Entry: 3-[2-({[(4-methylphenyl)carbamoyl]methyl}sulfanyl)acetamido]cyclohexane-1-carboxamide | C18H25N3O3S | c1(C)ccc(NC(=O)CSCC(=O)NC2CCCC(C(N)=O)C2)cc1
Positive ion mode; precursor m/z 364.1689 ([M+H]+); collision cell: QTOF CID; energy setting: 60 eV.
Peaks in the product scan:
77.0382 3% C6H5+; 79.0539 4% C6H7+; 81.0700 26% C6H9+; 83.0856 15% C6H11+; 91.0544 9% C7H7+; 93.0574 3% C6H7N+; 93.0703 5% C7H9+; 104.0167 6% C3H6NOS+; 108.0811 19% C7H10N+; 109.0647 4% C7H9O+; 110.0971 3% C7H12N+; 112.0397 18% C5H6NO2+; 118.0651 3% C8H8N+; 120.0813 100% C8H10N+; 126.0919 60% C7H12NO+; 138.0916 24% C8H12NO+; 146.0604 3% C9H8NO+; 152.0524 3% C8H10NS+; 166.0870 53% C9H12NO2+; 212.0747 3% C10H14NO2S+
Collision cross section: 195.0
